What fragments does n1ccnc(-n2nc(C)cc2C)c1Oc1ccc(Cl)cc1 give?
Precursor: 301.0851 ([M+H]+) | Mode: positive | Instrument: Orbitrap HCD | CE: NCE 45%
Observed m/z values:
(117.0573 26)
(136.0869 76)
(173.0822 29) <C9H9N4+>
(232.0639 36)
(238.1213 27) <C14H14N4+>
(260.0586 36)
(273.0903 21) <C14H14ClN4+>
(301.0853 100) <C15H14ClN4O+>
